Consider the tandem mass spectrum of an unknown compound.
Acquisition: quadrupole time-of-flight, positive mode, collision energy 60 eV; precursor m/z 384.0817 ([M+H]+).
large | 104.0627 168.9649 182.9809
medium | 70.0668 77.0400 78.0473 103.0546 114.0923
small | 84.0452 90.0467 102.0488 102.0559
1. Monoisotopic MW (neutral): 383.0732
2. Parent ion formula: C17H23BrNO4+
3. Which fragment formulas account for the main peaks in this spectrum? 182.9809 C8H8Br+, 168.9649 C7H6Br+, 104.0627 C8H8+
4. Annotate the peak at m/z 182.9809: C8H8Br+
5. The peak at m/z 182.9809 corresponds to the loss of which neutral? C9H15NO4
6. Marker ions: 77.0400 = phenyl
7. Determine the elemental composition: C17H22BrNO4
8. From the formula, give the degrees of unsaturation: 7
9. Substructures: carboxylic acid; amide; benzene ring; aryl bromide
10. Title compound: 3-[3-(2-bromophenyl)-N-(oxan-4-yl)propanamido]propanoic acid
11. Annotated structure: O=C(O)CCN(C(=O)CCc1ccccc1Br)C1CCOCC1
